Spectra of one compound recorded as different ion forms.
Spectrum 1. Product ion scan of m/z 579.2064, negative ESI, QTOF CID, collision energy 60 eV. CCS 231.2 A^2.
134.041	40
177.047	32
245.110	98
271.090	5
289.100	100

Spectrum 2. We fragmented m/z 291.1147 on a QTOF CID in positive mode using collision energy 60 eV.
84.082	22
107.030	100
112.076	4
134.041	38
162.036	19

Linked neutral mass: 290.1068 from 579.2064 as [2M-H]-, 290.1074 from 291.1147 as [M+H]+
Formula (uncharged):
C15H15FN2O3
Major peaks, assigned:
from the [2M-H]- precursor, 289.100 C15H14FN2O3-; 245.110 C14H14FN2O-; 177.047 C9H6FN2O-; 134.041 C8H5FN-
Q: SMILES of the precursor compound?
O=C(O)C1CCCN(C(=O)c2cc3c(F)cccc3[nH]2)C1
